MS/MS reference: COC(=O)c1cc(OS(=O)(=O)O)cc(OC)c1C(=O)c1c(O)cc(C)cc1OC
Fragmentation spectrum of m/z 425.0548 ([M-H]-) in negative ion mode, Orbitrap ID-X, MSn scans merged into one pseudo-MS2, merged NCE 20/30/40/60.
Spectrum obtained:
strong (>30%): 181.050 [C9H9O4-] 166.027 123.009 79.019 138.032 122.037 [C7H6O2-]
medium (5-30%): 313.070 [C17H13O6-] 69.034 425.053 [C18H17O10S-] 345.096 [C18H17O7-] 211.039 51.024 108.022 254.057 97.029
weak (<5%): 41.003 [C2HO-]
